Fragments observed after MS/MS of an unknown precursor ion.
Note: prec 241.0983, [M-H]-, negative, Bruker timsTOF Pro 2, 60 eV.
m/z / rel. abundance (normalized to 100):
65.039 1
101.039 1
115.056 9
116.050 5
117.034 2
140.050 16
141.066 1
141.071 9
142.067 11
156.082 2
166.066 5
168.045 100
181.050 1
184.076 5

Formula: C14H14N2O2
Smiles: CNC(=O)c1cc(-c2ccccc2)c(C)[nH]c1=O
